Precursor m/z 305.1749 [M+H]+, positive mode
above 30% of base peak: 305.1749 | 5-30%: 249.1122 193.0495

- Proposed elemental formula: C18H24O4
- Proposed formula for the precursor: C18H25O4+
- Which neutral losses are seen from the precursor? C4H8 (butene) to 249.1122
- Functional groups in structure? benzene ring
- Structure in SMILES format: CCCCOc1ccc2c(C)cc(=O)oc2c1OCCCC
- Which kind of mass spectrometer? Orbitrap ID-X
- CE: NCE 20%
